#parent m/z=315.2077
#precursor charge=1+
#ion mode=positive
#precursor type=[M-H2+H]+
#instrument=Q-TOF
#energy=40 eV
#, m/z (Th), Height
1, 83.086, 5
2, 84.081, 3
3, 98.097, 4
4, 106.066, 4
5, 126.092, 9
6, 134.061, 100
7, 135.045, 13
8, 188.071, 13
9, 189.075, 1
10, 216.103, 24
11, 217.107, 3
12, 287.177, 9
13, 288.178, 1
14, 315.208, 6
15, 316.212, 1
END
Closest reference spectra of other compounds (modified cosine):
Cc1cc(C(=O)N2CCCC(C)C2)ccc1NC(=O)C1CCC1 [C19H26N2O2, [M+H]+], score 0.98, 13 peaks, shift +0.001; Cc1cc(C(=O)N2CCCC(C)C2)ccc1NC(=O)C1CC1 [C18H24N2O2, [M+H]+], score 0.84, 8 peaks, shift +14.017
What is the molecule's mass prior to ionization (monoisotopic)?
316.2151
Formula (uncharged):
C19H28N2O2
Precursor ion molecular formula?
C19H27N2O2+
SMILES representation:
CCC(C)C(C(=O)N1CCCN(C(C)=O)CC1)c1ccccc1
